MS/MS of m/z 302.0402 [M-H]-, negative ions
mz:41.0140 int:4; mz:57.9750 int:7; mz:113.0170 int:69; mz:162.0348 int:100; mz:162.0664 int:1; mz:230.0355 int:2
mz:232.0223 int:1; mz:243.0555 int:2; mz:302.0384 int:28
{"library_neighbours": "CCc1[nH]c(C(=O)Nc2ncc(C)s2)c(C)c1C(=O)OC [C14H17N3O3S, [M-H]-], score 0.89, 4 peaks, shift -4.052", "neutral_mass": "303.0478", "candidate_formulas": "C7H18N3O4PS2 (-0.5 ppm), C14H10FN3O2S (-1.0 ppm), C14H7F6N (-2.6 ppm); 30 CHNOPSFCl formulas within 5 ppm", "formula": "C14H10FN3O2S", "smiles": "Cc1cnc(NC(=O)c2c[nH]c3c(F)cccc3c2=O)s1", "instrument": "Orbitrap ID-X", "collision_energy": "NCE 30"}
